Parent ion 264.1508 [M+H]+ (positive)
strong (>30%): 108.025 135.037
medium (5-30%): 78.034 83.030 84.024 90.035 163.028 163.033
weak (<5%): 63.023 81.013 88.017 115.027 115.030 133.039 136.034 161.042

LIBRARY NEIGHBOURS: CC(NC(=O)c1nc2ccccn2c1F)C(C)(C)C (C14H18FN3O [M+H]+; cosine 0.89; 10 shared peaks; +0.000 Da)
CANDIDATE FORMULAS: C14H18FN3O (+0.5 ppm), C16H22ClN (-2.1 ppm), C12H23FNO2P (-5.8 ppm), C7H15F2N9 (+6.4 ppm); 10 CHNOPSFCl formulas within 10 ppm
FORMULA: C14H18FN3O
FRAGMENTS: 163.033 C8H4FN2O+; 135.037 C7H4FN2+
GROUPS: amide; pyridine; imidazole; aryl fluoride
SMILES: CCC(C)(CC)NC(=O)c1nc2ccccn2c1F
INSTRUMENT: Bruker timsTOF Pro 2
COLLISION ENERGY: 60 eV
CCS: 162.0
